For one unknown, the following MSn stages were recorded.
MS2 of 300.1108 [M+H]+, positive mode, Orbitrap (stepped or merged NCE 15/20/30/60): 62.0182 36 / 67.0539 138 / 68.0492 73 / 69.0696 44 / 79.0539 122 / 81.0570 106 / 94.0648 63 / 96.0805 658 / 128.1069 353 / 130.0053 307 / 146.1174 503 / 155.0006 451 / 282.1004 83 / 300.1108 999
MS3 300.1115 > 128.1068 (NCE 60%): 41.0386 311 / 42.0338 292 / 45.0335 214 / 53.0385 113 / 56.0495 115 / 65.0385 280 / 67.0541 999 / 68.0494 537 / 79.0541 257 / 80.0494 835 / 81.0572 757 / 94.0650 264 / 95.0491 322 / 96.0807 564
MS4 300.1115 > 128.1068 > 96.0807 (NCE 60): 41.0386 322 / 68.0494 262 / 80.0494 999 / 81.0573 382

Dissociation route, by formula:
C13H19ClN3O3+ -(C6H5ClN2O2)-> C7H14NO+ -(CH4O)-> C6H10N+
Based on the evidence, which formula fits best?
C13H18ClN3O3
Write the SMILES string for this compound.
COCC1(O)CCN(C(=O)Nc2ccc(Cl)cn2)CC1
